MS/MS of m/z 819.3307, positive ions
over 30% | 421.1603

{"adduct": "[2M+Na]+", "neutral_mass": "398.1703", "formula": "C19H22N6O4", "precursor_ion": "C38H44N12NaO8+", "instrument": "Bruker timsTOF Pro 2", "collision_energy": "60 eV", "ccs": "271.9"}
